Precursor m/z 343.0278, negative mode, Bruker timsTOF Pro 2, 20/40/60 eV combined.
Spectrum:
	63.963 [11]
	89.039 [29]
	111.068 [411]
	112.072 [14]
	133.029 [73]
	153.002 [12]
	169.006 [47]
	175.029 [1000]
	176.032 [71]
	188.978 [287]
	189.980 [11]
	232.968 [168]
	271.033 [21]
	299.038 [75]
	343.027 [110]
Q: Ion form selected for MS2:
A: [M-H]-
Q: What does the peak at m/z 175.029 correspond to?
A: C4H7N4O2S-
Q: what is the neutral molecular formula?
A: C12H13ClN4O4S
Q: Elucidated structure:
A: Cc1c(C(=O)O)cc(Cl)cc1S(=O)(=O)Nc1nnn(C)c1C
